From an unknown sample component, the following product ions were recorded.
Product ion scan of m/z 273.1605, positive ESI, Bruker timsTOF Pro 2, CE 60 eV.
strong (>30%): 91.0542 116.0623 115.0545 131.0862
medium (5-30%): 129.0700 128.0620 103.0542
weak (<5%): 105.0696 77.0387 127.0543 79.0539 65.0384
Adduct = [M+H]+
Diagnostic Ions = 91.0542 = benzyl/tropylium; 77.0387 = phenyl
Formula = C16H20N2O2
Smiles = CN1CC(C(=O)NCc2ccc3c(c2)CCC3)CC1=O
Name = N-[(2,3-dihydro-1H-inden-5-yl)methyl]-1-methyl-5-oxopyrrolidine-3-carboxamide
